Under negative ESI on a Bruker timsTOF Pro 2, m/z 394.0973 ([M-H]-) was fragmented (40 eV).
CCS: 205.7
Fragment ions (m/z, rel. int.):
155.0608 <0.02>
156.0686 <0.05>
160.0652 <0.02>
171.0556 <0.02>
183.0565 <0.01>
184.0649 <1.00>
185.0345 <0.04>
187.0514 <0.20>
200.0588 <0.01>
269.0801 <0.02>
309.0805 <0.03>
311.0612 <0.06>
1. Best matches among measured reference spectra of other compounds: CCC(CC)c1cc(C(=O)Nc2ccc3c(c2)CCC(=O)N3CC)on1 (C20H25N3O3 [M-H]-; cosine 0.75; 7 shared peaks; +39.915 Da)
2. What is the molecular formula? C21H18ClN3O3
3. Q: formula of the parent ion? C21H17ClN3O3-
4. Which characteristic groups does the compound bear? amide, lactam, benzene ring, aryl chloride
5. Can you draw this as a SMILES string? Cc1cc(C(=O)Nc2ccc3c(c2)CCC(=O)N3Cc2ccc(Cl)cc2)on1
6. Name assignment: N-{1-[(4-chlorophenyl)methyl]-2-oxo-1,2,3,4-tetrahydroquinolin-6-yl}-3-methyl-1,2-oxazole-5-carboxamide
